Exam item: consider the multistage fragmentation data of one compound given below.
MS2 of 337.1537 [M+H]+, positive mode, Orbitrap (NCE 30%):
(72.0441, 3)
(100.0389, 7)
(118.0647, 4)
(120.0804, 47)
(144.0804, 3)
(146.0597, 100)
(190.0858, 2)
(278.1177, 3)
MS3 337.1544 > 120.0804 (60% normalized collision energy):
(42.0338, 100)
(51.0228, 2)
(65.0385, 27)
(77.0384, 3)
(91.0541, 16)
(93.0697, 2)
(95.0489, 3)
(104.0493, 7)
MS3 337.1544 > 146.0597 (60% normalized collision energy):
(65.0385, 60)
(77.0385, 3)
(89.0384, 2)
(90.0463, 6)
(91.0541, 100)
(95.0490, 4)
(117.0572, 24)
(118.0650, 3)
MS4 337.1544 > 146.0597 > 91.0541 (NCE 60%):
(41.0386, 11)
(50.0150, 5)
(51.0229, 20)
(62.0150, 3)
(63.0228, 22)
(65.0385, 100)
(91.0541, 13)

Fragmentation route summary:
C20H21N2O3+ -(C12H11NO3)-> C8H10N+
C20H21N2O3+ -(C11H13NO2)-> C9H8NO+ -(C2HNO)-> C7H7+
Question: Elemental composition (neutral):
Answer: C20H20N2O3
Question: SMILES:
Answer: CN1C(=O)COC(C(=O)N2Cc3ccccc3C2)C1c1ccccc1
